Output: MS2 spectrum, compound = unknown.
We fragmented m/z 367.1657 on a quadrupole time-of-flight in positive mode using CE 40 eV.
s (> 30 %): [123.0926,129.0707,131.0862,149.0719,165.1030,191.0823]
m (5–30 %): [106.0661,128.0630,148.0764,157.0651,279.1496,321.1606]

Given [M+H]+, one obtains M = 367.1657 - 1.0073 = 366.1584 Da.
Within 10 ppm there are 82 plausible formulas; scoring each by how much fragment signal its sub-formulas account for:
C14H22N8O2S -0.6 ppm, 100%
C21H22N2O4 +1.3 ppm, 100%
C18H23FN2O5 -1.8 ppm, 94%
C16H23ClN6O2 +3.6 ppm, 94%
C15H23N6O3P +4.1 ppm, 100%
Parsimony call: C21H22N2O4 (+1.3 ppm, RDBE 12) beats C14H22N8O2S, which covers the fragments equally but needs more heteroatom kinds.
Working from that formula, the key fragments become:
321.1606 C20H21N2O2+, loss of formic acid (or H2O + CO) (CH2O2)
279.1496 C18H19N2O+, loss of C3H4O3
191.0823 C10H11N2O2+, loss of C11H12O2
165.1030 C9H13N2O+, loss of C12H10O3
157.0651 C11H9O+, loss of C10H14N2O3
149.0719 C8H9N2O+, loss of C13H14O3
131.0862 C10H11+, loss of C11H12N2O4
129.0707 C10H9+, loss of C11H14N2O4
123.0926 C7H11N2+, loss of C14H12O4
Possible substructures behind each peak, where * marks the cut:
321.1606 *C1(CC(=O)Nc2cccc(N(C)C(C)=O)c2)Cc2ccccc2C1
279.1496 *N(C)c1cccc(NC(=O)CC2(*)Cc3ccccc3C2)c1
191.0823 *C(=O)Nc1cccc(N(C)C(C)=O)c1
165.1030 *Nc1cccc(N(C)C(C)=O)c1
On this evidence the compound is 2-({[3-(N-methylacetamido)phenyl]carbamoyl}methyl)-2,3-dihydro-1H-indene-2-carboxylic acid (C21H22N2O4), SMILES CC(=O)N(C)c1cccc(NC(=O)CC2(C(=O)O)Cc3ccccc3C2)c1.
